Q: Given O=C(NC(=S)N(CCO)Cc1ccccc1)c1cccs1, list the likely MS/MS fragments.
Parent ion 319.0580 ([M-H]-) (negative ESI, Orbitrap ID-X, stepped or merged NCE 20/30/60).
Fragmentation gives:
LARGE [above 30% of base peak]: 57.975 [CNS-] / 82.995 [C4H3S-] / 190.020 [C9H6N2OS-] / 235.054 [C11H11N2O2S-] / 319.057 [C15H15N2O2S2-]
MEDIUM [5-30%]: 41.998 [CNO-] / 58.996 / 126.001 [C5H4NOS-] / 126.985 / 201.066 / 301.047 [C15H13N2OS2-]
SMALL [below 5%]: 118.029 / 132.081 [C9H10N-] / 260.074 / 283.036 [C15H11N2S2-]
